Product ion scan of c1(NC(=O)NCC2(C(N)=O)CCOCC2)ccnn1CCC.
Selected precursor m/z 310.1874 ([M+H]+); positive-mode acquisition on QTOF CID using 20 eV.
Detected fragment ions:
110.0349, 48 [C4H4N3O+];
126.1037, 20 [C6H12N3+];
142.0867, 357 [C7H12NO2+];
152.0825, 1000 [C7H10N3O+];
159.1136, 736 [C7H15N2O2+];
265.1661, 79 [C13H21N4O2+];
293.1613, 95 [C14H21N4O3+];
310.1887, 50 [C14H24N5O3+]
Collision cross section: 173.2
